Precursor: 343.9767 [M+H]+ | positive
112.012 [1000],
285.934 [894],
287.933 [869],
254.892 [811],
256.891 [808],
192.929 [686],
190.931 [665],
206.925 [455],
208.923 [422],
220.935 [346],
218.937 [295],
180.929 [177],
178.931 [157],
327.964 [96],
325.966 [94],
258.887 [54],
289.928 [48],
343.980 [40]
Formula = C10H12BrF2NO3S
Name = 3-bromo-2,4-difluoro-N-(1-hydroxypropan-2-yl)-N-methylbenzene-1-sulfonamide
Smiles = CC(CO)N(C)S(=O)(=O)c1ccc(F)c(Br)c1F
Instrument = Bruker timsTOF Pro 2
Collision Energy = stepped 20/40/60 eV
Ccs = 155.9
